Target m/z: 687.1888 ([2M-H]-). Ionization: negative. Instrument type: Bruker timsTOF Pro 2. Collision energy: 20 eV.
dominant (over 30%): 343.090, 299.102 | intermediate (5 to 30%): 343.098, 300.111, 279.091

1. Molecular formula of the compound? C15H15F3N2O4
